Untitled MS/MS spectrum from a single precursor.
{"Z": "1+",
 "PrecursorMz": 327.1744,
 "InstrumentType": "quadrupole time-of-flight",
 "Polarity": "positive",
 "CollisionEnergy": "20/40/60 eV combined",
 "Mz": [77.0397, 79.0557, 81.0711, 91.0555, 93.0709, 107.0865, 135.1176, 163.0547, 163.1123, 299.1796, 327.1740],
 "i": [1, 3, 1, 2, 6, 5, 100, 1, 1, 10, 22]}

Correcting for [M+H]+, the parent compound comes out at 327.1744 - 1.0073 = 326.1671 Da.
At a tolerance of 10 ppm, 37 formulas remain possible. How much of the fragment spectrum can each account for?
C24H22O +0.2 ppm, 100%
C16H26N2O3S +2.2 ppm, 99%
C21H23FO2 -3.3 ppm, 100%
On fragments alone C16H26N2O3S and C24H22O are a draw. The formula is C16H26N2O3S (+2.2 ppm, RDBE 5).
Peak-by-peak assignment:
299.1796 C15H27N2O2S+, loss of carbon monoxide (CO)
135.1176 C10H15+, loss of C6H12N2O3S
107.0865 C8H11+, loss of C8H16N2O3S
93.0709 C7H9+, loss of C9H18N2O3S
79.0557 C6H7+, loss of C10H20N2O3S
In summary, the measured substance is CS(=O)(=O)N1CCN(C(=O)C23CC4CC(CC(C4)C2)C3)CC1, of composition C16H26N2O3S.
